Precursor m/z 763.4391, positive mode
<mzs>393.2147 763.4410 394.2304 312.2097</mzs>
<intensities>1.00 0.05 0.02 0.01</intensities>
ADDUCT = [2M+Na]+
FORMULA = C22H30N2O3
INSTRUMENT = Bruker timsTOF Pro 2
COLLISION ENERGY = 20 eV
CCS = 281.2
